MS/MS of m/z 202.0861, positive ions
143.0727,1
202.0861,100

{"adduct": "[M+H]+", "candidate_formulas": "C12H11NO2 (-0.8 ppm), C4H13ClFN5O (-2.2 ppm), C5H11N7S (-4.2 ppm); 4 CHNOPSFCl formulas within 5 ppm", "formula": "C12H11NO2", "precursor_ion": "C12H12NO2+", "rdbe": "8", "smiles": "c12ccccc1ncc(CCC(=O)O)c2", "name": "3-(QUINOLIN-3-YL)PROPANOIC ACID", "instrument": "Orbitrap ID-X", "collision_energy": "NCE 20"}
